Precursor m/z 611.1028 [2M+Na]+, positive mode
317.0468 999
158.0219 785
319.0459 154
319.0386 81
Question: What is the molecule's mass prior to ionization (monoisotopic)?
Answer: 294.0571
Question: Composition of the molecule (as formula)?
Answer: C14H12ClFN2O2
Question: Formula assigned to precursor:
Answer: C28H24Cl2F2N4NaO4+
Question: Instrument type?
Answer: Bruker timsTOF Pro 2
Question: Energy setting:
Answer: 40 eV
Question: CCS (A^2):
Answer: 242.9
